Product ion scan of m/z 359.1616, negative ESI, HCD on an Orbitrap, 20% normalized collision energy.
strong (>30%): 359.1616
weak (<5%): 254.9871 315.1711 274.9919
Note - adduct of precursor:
[M-H]-
Neutral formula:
C19H24N2O5
Which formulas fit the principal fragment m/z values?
315.1711 C18H23N2O3-
In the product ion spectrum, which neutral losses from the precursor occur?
CO2 (carbon dioxide) to 315.1711
Which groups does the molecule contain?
carboxylic acid; amide; benzene ring; piperidine
Can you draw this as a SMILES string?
O=C(O)C1CCN(C(=O)c2ccc(NC(=O)C3CCCOC3)cc2)CC1
